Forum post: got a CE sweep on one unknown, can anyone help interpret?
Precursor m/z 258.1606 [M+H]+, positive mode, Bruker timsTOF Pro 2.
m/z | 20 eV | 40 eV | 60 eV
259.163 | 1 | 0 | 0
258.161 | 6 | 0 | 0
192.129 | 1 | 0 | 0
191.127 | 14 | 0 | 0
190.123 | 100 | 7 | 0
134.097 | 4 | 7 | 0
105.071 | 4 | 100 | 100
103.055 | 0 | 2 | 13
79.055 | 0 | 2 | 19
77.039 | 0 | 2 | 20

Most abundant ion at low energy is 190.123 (C12H16NO+); at high energy it is 105.071 (C8H9+).
{"formula": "C15H19N3O", "smiles": "Cc1ccc(CC(=O)NCCCn2ccnc2)cc1"}
